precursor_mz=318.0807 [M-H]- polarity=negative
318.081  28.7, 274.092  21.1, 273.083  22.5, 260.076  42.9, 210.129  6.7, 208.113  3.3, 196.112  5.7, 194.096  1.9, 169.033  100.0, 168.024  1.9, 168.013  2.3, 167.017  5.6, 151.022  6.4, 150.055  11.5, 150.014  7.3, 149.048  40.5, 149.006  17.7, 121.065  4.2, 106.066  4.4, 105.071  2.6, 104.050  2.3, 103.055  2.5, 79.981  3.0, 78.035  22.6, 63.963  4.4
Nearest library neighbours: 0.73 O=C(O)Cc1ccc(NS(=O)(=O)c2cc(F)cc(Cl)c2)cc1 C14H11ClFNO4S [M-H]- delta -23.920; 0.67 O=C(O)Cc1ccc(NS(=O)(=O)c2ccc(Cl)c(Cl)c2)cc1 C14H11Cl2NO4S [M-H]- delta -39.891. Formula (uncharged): C16H17NO4S. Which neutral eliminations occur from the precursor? CO2 (carbon dioxide) to 274.092. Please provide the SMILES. CCc1ccccc1S(=O)(=O)Nc1ccc(CC(=O)O)cc1. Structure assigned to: 2-[4-(2-ethylbenzenesulfonamido)phenyl]acetic acid. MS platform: Bruker timsTOF Pro 2. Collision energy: 40 eV. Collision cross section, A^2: 173.3.
